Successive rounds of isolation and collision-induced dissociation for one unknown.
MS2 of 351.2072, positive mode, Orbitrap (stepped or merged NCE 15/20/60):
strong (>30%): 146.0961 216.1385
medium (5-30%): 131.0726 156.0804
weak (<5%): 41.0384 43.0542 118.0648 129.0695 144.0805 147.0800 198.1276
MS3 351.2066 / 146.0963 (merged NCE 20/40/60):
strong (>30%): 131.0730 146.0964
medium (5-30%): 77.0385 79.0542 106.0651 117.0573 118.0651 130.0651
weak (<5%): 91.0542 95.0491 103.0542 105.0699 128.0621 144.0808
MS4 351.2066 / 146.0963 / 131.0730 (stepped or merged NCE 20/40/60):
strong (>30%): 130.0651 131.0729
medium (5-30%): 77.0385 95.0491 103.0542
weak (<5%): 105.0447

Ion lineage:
C22H27N2O2+, minus C12H15NO2 gives C10H12N+, minus CH3 gives C9H9N+
Adduct	[M+H]+
Formula	C22H26N2O2
Smiles	CC(=O)N(c1ccccc1)C1CC(C)N(C(=O)C(C)C)c2ccccc21
